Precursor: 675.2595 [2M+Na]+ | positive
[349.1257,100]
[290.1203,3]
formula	C15H17F3N4O
precursor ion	C30H34F6N8NaO2+
rdbe	8
instrument	Bruker timsTOF Pro 2
collision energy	20/40/60 eV combined
ccs	240.0
